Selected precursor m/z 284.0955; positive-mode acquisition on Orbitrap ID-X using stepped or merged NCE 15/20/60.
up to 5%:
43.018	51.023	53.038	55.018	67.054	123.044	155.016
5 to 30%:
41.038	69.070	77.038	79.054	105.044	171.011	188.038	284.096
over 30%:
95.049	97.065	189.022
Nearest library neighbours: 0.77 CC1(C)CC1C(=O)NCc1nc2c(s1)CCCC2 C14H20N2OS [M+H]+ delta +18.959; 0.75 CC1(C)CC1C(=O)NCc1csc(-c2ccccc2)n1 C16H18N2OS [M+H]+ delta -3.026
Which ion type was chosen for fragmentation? [M+H]+
Possible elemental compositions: C13H17NO4S (+1.4 ppm), C16H14ClN3 (+2.1 ppm), C11H19F2NOS2 (+2.2 ppm), C14H13N5S (-3.3 ppm); 13 CHNOPSFCl formulas within 5 ppm
Write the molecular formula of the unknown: C13H17NO4S
Can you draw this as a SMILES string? COc1ccccc1S(=O)(=O)NC(=O)C1CC1(C)C
